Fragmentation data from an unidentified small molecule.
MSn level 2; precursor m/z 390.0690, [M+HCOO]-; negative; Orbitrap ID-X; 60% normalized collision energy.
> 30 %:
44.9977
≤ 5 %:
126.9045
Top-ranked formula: C14H19NO5S2. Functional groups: sulfone, sulfonamide, benzene ring, pyrrolidine. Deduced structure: C1CC(S(C)(=O)=O)CN1S(=O)(=O)c1ccc2c(c1)CCCO2.
